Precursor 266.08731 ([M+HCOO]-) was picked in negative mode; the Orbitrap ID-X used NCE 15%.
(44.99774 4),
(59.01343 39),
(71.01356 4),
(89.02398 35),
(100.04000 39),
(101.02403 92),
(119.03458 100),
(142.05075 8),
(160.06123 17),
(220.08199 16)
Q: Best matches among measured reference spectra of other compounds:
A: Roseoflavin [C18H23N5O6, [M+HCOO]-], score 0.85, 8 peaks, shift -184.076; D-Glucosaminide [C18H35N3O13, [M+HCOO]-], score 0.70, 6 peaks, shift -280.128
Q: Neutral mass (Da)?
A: 221.0899
Q: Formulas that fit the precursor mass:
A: C7H10F3N5 (+1.3 ppm), C9H16FNO2S (+2.4 ppm), C8H15NO6 (-3.8 ppm)
Q: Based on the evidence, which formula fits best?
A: C8H15NO6
Q: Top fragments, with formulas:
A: 119.03458 C4H7O4-, 101.02403 C4H5O3-, 100.04000 C4H6NO2-, 89.02398 C3H5O3-, 59.01343 C2H3O2-
Q: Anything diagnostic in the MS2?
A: 59.01343 = acetate or sugar cross-ring ion
Q: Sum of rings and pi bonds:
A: 2
Q: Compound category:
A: Organic oxygen compounds > Organooxygen compounds > Carbohydrates and carbohydrate conjugates
Q: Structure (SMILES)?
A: CC(=O)NC1C(O)OC(CO)C(O)C1O
Q: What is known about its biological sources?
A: Homo sapiens, Escherichia coli and others
